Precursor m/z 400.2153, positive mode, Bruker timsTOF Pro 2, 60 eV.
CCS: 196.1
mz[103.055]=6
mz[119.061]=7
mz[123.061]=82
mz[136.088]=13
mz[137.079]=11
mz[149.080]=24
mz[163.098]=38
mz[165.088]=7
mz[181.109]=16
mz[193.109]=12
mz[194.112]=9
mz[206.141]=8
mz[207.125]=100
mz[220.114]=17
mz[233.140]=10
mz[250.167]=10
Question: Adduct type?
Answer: [M+H]+
Question: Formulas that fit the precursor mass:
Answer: C21H26FN5O2 (+2.4 ppm), C13H30FN7O4S (+4.1 ppm), C17H37NO5S2 (-8.2 ppm), C23H29NO5 (+8.6 ppm); 60 CHNOPSFCl formulas within 10 ppm
Question: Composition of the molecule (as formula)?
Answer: C21H26FN5O2
Question: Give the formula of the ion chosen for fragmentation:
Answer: C21H27FN5O2+
Question: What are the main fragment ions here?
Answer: 220.114 C13H15FNO+, 163.098 C8H11N4+, 123.061 C8H8F+
Question: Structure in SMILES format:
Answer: Cc1ccc(F)c(CC(=O)N2CCN(c3cc(N4CCOCC4)ncn3)CC2)c1
Question: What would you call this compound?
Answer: 2-(2-fluoro-5-methylphenyl)-1-{4-[6-(morpholin-4-yl)pyrimidin-4-yl]piperazin-1-yl}ethan-1-one
